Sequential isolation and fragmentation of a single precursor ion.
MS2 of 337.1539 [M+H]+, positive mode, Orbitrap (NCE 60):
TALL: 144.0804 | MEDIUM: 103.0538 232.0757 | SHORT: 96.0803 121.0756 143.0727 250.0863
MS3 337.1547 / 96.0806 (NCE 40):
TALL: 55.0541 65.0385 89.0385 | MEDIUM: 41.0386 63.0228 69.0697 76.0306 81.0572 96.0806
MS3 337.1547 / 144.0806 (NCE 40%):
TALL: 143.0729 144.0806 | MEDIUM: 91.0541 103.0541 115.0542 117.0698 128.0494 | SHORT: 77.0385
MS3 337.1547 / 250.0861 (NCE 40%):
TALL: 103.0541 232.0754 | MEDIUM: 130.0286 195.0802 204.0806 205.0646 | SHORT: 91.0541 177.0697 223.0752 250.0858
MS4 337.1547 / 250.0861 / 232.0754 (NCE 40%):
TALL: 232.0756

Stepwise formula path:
C20H21N2O3+, minus C10H11NO3 gives C10H10N+
Which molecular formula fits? C20H20N2O3. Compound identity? EiM08-12773. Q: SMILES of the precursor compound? Cc1cc2ccccc2n1CC(=O)NC(Cc1ccccc1)C(=O)O.
